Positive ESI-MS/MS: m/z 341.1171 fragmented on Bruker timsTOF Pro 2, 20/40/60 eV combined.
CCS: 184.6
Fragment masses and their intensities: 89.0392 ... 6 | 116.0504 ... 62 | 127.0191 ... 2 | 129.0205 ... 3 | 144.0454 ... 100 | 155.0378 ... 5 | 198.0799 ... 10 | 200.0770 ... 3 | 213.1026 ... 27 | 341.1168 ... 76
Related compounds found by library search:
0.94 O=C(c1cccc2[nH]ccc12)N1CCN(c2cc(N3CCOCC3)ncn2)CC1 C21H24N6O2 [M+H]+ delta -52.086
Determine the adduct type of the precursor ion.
[M+H]+
Exact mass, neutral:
340.1091
Formula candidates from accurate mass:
C18H17ClN4O (+2.2 ppm), C8H18ClFN10S (-3.2 ppm), C10H18F2N6O3S (-9.1 ppm); 83 CHNOPSFCl formulas within 10 ppm
Predicted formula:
C18H17ClN4O
Write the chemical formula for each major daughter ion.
213.1026 C13H13N2O+; 198.0799 C9H13ClN3+; 155.0378 C7H8ClN2+; 144.0454 C9H6NO+; 116.0504 C8H6N+
Calculate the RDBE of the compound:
12
Predicted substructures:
amide, benzene ring, pyridine, indole, piperazine, aryl chloride
What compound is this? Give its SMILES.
c1c[nH]c2cc(C(=O)N3CCN(c4ccncc4Cl)CC3)ccc12
